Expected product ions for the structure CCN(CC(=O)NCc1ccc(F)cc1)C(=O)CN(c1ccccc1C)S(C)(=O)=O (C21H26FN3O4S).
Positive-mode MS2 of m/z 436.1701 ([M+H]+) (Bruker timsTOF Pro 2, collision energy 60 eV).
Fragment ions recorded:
91.0555;8,109.0461;10,118.0662;100,119.0738;80,120.0814;37,132.0827;3,133.0889;4,147.0693;9,198.0587;6,203.1185;19
CCS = 203.9
